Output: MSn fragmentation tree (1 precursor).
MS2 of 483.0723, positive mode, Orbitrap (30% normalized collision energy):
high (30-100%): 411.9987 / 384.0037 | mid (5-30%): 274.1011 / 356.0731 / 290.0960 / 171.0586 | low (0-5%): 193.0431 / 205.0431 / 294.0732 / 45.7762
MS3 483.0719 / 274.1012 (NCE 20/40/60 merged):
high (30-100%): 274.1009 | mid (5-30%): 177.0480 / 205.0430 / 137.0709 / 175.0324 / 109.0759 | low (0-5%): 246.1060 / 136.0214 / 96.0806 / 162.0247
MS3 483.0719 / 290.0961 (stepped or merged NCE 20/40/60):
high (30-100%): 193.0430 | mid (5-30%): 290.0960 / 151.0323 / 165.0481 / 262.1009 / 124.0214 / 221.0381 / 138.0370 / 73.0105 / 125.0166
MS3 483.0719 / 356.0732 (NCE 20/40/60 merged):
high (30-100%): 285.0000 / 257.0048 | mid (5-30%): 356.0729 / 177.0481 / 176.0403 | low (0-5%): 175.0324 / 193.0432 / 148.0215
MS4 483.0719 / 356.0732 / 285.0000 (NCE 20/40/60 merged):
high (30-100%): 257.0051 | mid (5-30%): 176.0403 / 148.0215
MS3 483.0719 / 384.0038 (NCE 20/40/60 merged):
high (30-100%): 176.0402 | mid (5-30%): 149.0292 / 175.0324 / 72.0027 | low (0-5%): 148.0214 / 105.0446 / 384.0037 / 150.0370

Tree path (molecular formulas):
C20H21ClFN4O3S2+, minus C6H5ClFNO2S gives C14H16N3OS+
C20H21ClFN4O3S2+, minus C5H9NO gives C15H12ClFN3O2S2+
Q: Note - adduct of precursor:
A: [M+H]+
Q: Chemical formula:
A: C20H20ClFN4O3S2
Q: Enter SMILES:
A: Cc1csc(-c2cc(S(=O)(=O)Nc3cc(F)ccc3Cl)cn2CC(=O)N2CCCC2)n1
